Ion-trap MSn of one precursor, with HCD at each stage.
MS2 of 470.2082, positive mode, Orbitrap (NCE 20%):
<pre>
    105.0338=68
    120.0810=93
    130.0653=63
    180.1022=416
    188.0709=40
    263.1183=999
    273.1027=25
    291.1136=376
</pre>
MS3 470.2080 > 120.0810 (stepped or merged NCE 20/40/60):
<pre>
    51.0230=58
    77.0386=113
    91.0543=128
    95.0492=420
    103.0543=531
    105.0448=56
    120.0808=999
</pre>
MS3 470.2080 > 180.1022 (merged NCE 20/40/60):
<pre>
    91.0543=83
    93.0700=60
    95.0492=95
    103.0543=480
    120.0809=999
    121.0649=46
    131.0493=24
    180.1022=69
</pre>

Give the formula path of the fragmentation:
C28H28N3O4+ -(C20H18N2O4)-> C8H10N+
C28H28N3O4+ -(C18H14N2O2)-> C10H14NO2+
adduct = [M+H]+
formula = C28H27N3O4
smiles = COC(=O)C(Cc1ccccc1)NC(=O)C(Cc1c[nH]c2ccccc12)NC(=O)c1ccccc1
